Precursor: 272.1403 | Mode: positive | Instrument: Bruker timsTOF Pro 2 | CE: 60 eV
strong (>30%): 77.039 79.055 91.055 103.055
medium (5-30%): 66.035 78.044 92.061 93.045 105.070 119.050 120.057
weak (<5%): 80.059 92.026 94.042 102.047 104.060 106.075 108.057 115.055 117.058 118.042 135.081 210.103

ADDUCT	[M+H]+
NEUTRAL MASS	271.1321
PRECURSOR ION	C15H18N3O2+
DIAGNOSTIC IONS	91.055 = benzyl/tropylium; 77.039 = phenyl
FORMULA	C15H17N3O2
RDBE	9
SMILES	COc1cccc(CCNC(=O)c2cnc(C)cn2)c1
NAME	N-[2-(3-methoxyphenyl)ethyl]-5-methylpyrazine-2-carboxamide
